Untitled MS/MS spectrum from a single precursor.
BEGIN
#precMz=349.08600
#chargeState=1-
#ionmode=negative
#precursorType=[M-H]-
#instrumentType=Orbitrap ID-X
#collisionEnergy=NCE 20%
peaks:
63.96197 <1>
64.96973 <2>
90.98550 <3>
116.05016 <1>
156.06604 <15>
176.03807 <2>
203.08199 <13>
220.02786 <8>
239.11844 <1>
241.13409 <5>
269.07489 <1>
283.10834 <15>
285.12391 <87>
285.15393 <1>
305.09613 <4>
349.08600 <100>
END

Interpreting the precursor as [M-H]- gives M = 349.08600 + 1.0073, i.e. 350.0933 Da.
Accurate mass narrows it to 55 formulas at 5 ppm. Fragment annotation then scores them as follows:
C14H20F2N2O2S2 -0.4 ppm, 93%
C16H18N2O5S -1.0 ppm, 98%
C8H20ClFN6O4S -1.9 ppm, 92%
A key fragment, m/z 241.13409, matches C15H17N2O- derived from C16H18N2O5S and has no counterpart in C14H20F2N2O2S2.
The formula C16H18N2O5S best accounts for the observed fragments, at -1.0 ppm and RDBE 9.
The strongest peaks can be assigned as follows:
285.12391 C16H17N2O3-, loss of sulfur dioxide (O2S)
283.10834 C16H15N2O3-, loss of H2O2S
220.02786 C7H10NO5S-, loss of C9H7N
203.08199 C11H11N2O2-, loss of C5H6O3S
156.06604 C7H10NO3-, loss of C9H7NO2S
The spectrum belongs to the C16H18N2O5S compound O=C(NC(Cc1c[nH]c2ccccc12)C(=O)O)C1CCS(=O)(=O)C1.
Can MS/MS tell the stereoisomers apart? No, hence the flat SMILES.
